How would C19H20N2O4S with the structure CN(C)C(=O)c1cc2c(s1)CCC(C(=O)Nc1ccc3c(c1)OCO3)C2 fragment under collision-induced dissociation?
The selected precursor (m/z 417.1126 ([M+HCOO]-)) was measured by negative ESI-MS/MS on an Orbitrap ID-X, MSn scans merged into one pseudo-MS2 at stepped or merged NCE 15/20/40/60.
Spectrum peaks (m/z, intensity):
peak_mz	44.998	107.038	108.045	134.025	136.040	163.022	208.080	371.107
rel. int.	0.105	0.222	0.169	0.331	0.111	0.098	0.467	1.000
ion	CHO2-	C6H5NO-	C6H6NO-	C7H4NO2-	C7H6NO2-	C9H7OS-	C11H14NOS-	C19H19N2O4S-
